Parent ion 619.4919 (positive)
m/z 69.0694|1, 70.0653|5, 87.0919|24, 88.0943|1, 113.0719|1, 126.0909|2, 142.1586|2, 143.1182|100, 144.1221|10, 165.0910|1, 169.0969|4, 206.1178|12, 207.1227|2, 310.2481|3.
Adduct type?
[2M+H]+
Exact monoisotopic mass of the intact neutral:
309.2416
What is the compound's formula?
C17H31N3O2
Can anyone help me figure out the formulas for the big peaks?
169.0969 C8H13N2O2+; 143.1182 C7H15N2O+; 87.0919 C4H11N2+; 70.0653 C4H8N+
What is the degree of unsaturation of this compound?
4
Best-matching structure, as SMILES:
CCC(=O)N1CCC(NC(=O)NC(C)CC2CCCCC2)C1
Identify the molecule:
1-[(2R)-1-cyclohexylpropan-2-yl]-3-(1-propanoylpyrrolidin-3-yl)urea
Instrument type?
Bruker timsTOF Pro 2
Which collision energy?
60 eV
Collision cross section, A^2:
253.5
